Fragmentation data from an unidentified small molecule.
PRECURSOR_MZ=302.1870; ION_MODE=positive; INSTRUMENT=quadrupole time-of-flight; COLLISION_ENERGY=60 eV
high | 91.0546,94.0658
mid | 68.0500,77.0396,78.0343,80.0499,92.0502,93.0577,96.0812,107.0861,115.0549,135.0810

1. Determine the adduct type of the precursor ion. [M+H]+
2. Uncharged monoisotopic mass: 301.1790
3. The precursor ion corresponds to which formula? C17H24N3O2+
4. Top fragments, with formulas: 115.0549 C9H7+; 96.0812 C6H10N+; 94.0658 C6H8N+; 93.0577 C6H7N+; 91.0546 C7H7+; 80.0499 C5H6N+; 78.0343 C5H4N+; 77.0396 C6H5+
5. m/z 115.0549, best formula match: C9H7+
6. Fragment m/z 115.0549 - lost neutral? C8H17N3O2
7. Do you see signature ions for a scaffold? 77.0396 = phenyl
8. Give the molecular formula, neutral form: C17H23N3O2
9. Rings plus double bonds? 8
10. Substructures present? methoxy, tertiary amine, benzene ring, pyrrolidine, imidazole
11. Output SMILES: COC1CC(c2ncc[nH]2)N(CCOc2cccc(C)c2)C1
